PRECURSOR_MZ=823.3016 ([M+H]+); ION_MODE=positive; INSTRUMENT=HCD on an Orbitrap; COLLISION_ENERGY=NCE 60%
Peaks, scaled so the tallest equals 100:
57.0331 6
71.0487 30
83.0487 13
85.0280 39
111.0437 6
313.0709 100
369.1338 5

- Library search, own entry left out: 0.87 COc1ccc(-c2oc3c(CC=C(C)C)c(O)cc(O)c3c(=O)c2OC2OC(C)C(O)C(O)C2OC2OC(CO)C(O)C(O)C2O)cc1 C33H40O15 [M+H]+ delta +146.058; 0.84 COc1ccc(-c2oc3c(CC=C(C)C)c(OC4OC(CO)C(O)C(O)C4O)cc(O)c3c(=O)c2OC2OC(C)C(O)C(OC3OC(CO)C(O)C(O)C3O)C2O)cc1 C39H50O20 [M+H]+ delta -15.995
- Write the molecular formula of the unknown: C39H50O19
- Natural-product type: Shikimates and Phenylpropanoids / Flavonoids
- Which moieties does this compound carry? phenol; alcohol; methoxy; glycoside; benzene ring; prenyl
- What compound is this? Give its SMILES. COc1ccc(-c2oc3c(CC=C(C)C)c(OC4OC(CO)C(O)C(O)C4O)cc(O)c3c(=O)c2OC2OC(C)C(O)C(O)C2OC2OC(C)C(O)C(O)C2O)cc1
- What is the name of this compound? Epimedin C
